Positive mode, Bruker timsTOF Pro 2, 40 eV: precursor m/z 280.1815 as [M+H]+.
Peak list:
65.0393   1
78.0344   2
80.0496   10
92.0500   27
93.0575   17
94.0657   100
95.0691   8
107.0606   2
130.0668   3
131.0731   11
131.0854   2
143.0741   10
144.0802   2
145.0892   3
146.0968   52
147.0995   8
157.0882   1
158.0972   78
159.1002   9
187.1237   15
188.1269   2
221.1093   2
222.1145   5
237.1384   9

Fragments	158.0972 C11H12N+, 146.0968 C10H12N+, 94.0657 C6H8N+, 93.0575 C6H7N+, 92.0500 C6H6N+
Formula	C18H21N3
Rdbe	10
Smiles	Cc1ccc2[nH]c(CN(C)Cc3cccnc3)cc2c1C
Name	[(4,5-dimethyl-1H-indol-2-yl)methyl](methyl)[(pyridin-3-yl)methyl]amine
